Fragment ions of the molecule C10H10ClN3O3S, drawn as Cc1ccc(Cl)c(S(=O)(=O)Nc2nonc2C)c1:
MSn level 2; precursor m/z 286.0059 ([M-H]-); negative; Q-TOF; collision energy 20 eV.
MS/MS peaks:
strong, 30-100%: 188.9782 [C7H6ClO2S-]. medium, 5-30%: 228.9845	244.9798	286.0063 [C10H9ClN3O3S-]. weak, 0-5%: 98.9317	125.0162 [C7H6Cl-]	204.9742.
